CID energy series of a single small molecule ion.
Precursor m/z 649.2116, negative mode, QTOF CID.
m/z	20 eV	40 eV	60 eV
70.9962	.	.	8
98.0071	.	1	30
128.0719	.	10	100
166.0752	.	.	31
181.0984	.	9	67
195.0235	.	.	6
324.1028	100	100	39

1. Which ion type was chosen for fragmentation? [2M-H]-
2. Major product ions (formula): 181.0984 C9H13N2O2-, 128.0719 C6H10NO2-, 98.0071 C4H4NS-
3. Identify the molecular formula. C14H19N3O4S
4. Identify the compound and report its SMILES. Cc1ncsc1C(=O)N(C)CC(=O)N1CCCC(C(=O)O)C1
